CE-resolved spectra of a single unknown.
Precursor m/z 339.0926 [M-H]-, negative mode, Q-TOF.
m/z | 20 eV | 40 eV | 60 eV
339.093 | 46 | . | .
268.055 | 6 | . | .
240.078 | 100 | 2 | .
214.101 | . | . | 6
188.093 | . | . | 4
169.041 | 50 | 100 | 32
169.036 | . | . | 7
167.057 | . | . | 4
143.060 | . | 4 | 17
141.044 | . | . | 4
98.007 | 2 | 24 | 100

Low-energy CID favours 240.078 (C13H10N3O2-), whereas high-energy CID favours 98.007 (C4H4NS-).
Formula: C17H16N4O2S
Candidate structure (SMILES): CCNC(=O)c1cc(NC(=O)c2cnc(C)s2)nc2ccccc12
